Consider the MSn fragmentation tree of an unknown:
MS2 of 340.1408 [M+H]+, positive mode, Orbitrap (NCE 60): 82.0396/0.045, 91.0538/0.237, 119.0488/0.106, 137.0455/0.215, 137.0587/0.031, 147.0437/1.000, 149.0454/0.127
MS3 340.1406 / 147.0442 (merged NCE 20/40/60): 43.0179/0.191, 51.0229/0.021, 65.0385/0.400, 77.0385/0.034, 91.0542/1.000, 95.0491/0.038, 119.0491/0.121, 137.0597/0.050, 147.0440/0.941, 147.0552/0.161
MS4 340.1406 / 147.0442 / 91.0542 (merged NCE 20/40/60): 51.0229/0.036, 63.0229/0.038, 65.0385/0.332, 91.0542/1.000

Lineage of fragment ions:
C17H18N5O3+, minus C8H11N5O gives C9H7O2+, minus C2O2 gives C7H7+
MolecularFormula: C17H17N5O3. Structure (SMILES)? CCOc1nccn2c(CNC(=O)c3ccc(C(C)=O)cc3)nnc12.
